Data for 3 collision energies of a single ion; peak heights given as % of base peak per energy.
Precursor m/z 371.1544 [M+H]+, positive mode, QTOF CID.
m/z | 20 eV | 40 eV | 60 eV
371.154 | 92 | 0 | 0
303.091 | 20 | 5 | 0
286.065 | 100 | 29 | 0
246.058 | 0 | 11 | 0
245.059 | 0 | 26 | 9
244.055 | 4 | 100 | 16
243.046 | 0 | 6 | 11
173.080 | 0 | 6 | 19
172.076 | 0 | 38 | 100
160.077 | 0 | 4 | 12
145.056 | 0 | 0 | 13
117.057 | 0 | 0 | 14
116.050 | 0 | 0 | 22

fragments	303.091 C14H15N4O2S+; 286.065 C14H12N3O2S+; 244.055 C12H10N3OS+
formula	C19H22N4O2S
smiles	COc1ccc2c(C)cc3nnc(SCC(=O)NC(C)C4CC4)n3c2c1
name	N-(1-cyclopropylethyl)-2-({8-methoxy-5-methyl-[1,2,4]triazolo[4,3-a]quinolin-1-yl}sulfanyl)acetamide
